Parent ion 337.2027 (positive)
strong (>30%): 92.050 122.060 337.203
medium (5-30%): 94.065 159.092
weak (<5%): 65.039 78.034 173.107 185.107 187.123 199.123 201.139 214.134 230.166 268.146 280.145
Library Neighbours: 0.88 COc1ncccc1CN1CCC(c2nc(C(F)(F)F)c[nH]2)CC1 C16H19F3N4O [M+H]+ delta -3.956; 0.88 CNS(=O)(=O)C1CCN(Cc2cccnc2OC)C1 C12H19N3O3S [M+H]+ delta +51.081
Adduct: [M+H]+
Formula: C20H24N4O
Fragments: 122.060 C7H8NO+, 94.065 C6H8N+, 92.050 C6H6N+
Smiles: COc1ncccc1CN1CCCC(c2nc3cc(C)ccc3[nH]2)C1
Instrument: Bruker timsTOF Pro 2
Collision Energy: 20/40/60 eV combined
Ccs: 181.6
